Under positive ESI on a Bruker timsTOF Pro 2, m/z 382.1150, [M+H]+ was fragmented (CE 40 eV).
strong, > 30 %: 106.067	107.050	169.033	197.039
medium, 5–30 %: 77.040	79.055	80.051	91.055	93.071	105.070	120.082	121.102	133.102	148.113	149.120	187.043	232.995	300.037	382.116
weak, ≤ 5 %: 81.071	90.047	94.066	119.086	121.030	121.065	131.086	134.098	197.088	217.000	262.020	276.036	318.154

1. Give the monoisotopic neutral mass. 381.1069
2. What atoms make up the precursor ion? C18H24NO4S2+
3. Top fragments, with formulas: 232.995 C8H9O4S2+, 169.033 C8H9O2S+, 149.120 C10H15N+, 148.113 C10H14N+, 121.102 C9H13+, 93.071 C7H9+, 91.055 C7H7+, 79.055 C6H7+
4. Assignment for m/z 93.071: C7H9+
5. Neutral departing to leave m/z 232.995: C10H15N
6. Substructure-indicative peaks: 77.040 = phenyl
7. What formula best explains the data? C18H23NO4S2
8. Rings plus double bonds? 8
9. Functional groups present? sulfonamide, benzene ring, pyrrolidine
10. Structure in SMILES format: Cc1ccc(S(C)(=O)=O)cc1S(=O)(=O)N1CC2C3C=CC(CC3)C2C1
11. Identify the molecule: 4-(5-methanesulfonyl-2-methylbenzenesulfonyl)-4-azatricyclo[5.2.2.0,2,6]undec-8-ene
